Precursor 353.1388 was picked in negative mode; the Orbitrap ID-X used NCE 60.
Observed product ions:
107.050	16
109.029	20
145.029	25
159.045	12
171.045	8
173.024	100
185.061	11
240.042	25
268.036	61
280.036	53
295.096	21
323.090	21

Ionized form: [M-H]-
Empirical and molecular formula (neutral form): C21H22O5
What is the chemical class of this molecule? Phenylpropanoids and polyketides > 2-arylbenzofuran flavonoids
Which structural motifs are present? phenol, methoxy, benzene ring, furan, prenyl
2D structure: COc1cc2oc(-c3ccc(O)cc3O)cc2c(OC)c1CC=C(C)C
Name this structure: Gancaonin I
